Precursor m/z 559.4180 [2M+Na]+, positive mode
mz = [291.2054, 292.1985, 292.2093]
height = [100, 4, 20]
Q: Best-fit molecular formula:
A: C15H28N2O2
Q: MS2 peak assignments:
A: 291.2054 C15H28N2NaO2+
Q: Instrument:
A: Bruker timsTOF Pro 2
Q: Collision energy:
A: 60 eV
Q: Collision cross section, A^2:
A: 233.1
